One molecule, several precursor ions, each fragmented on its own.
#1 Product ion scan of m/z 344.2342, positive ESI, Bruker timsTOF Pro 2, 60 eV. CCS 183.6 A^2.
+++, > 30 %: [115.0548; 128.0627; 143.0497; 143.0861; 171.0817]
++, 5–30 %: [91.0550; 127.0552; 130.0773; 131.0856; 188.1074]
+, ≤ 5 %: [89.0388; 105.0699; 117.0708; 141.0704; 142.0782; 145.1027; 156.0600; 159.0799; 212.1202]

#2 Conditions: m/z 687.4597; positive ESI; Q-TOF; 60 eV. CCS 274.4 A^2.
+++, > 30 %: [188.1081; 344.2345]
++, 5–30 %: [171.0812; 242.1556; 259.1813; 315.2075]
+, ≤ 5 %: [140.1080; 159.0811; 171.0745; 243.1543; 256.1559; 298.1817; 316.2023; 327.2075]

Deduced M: 343.2269 from 344.2342 as [M+H]+, 343.2262 from 687.4597 as [2M+H]+.
Elemental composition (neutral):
C20H29N3O2
What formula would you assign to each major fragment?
from the [M+H]+ precursor, 171.0817 C12H11O+, 143.0861 C11H11+, 143.0497 C10H7O+, 128.0627 C10H8+, 115.0548 C9H7+
Annotated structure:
CC1(C)CN(C(=O)c2ccc3c(c2)C(CN)CCC3)CC2(CNC2)O1
Assigned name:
1-(7-{6,6-dimethyl-5-oxa-2,8-diazaspiro[3.5]nonane-8-carbonyl}-1,2,3,4-tetrahydronaphthalen-1-yl)methanamine
